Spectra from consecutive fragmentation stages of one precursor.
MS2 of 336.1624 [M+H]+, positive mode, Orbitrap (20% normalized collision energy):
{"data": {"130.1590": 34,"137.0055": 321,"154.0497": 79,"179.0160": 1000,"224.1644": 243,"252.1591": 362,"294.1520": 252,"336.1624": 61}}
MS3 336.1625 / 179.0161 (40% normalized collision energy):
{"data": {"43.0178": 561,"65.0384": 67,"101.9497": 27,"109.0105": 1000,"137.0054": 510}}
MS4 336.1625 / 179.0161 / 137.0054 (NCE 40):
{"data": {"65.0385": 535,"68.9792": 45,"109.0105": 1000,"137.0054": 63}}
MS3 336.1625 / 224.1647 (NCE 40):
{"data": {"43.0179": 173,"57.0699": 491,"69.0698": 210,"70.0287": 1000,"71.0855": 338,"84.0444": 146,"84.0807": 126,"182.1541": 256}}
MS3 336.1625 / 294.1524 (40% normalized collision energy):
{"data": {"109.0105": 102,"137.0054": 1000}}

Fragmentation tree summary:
C18H26NO3S+, minus C9H19NO gives C9H7O2S+, minus C2H2O gives C7H5OS+
C18H26NO3S+, minus C5H4OS gives C13H22NO2+
C18H26NO3S+, minus C2H2O gives C16H24NO2S+
formula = C18H25NO3S
smiles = CCCCC(CC)CN1C(=O)C(O)=C(C(C)=O)C1c1cccs1
name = 4-acetyl-1-(2-ethylhexyl)-3-hydroxy-5-(2-thienyl)-1,5-dihydro-2H-pyrrol-2-one
